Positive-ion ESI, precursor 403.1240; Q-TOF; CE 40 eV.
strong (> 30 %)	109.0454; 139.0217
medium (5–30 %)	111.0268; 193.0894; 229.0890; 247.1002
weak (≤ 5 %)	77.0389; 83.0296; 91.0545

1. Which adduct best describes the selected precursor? [M+H]+
2. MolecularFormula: C19H19FN4O3S
3. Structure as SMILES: Cc1ccc(S(=O)(=O)CCC(=O)Nc2ncn(Cc3cccc(F)c3)n2)cc1
